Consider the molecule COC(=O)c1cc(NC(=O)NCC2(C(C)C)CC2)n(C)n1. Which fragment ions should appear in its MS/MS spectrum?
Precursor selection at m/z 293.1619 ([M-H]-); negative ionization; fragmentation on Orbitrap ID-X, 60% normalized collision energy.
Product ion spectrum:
# MINOR
41.0141 [CHN2-], 55.0296 [C2H3N2-], 65.0140, 82.0293, 110.0242 [C5H4NO2-]
# INTERMEDIATE
94.0406 [C4H4N3-], 152.0459 [C6H6N3O2-]
# DOMINANT
139.0382 [C5H5N3O2-], 154.0616 [C6H8N3O2-]
